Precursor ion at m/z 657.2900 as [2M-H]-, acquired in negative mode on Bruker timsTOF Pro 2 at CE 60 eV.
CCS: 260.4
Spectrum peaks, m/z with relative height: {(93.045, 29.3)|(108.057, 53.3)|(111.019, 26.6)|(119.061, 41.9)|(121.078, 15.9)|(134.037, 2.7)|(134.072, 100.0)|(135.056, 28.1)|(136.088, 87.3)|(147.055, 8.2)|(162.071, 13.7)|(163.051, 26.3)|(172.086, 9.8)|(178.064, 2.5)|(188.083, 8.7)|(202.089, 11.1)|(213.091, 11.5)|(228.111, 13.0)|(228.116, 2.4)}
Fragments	136.088 C7H10N3-, 134.072 C7H8N3-, 108.057 C5H6N3-
Formula	C16H19N5O3
Groups	carboxylic acid, amide, pyrazole, alkyne
Smiles	C#CCCC1(CCC(=O)NC2CCCn3nc(C(=O)O)cc32)N=N1
